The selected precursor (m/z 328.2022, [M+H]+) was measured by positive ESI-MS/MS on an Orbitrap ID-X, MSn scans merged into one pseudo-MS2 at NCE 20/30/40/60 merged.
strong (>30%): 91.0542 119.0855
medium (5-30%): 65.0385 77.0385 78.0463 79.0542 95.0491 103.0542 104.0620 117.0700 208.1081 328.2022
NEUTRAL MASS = 327.1947
FORMULA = C19H25N3O2
DIAGNOSTIC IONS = 91.0542 = benzyl/tropylium; 77.0385 = phenyl
SMILES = c1(C)cc(CN2CCN(C(=O)c3nc(C)oc3C)CC2)ccc1C
NAME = 1-(2,5-DIMETHYL-1,3-OXAZOLE-4-CARBONYL)-4-[(3,4-DIMETHYLPHENYL)METHYL]PIPERAZINE
